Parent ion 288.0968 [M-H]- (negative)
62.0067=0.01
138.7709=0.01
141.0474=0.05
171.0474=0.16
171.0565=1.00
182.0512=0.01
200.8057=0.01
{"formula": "C12H14F3N3O2", "fragments": "171.0565 C10H7N2O-", "groups": "amide, imide, aniline nitrogen, urea, benzene ring, trifluoromethyl", "smiles": "CNC(=O)NC(=O)CNc1ccccc1CC(F)(F)F", "instrument": "Bruker timsTOF Pro 2", "collision_energy": "40 eV", "ccs": "172.0"}
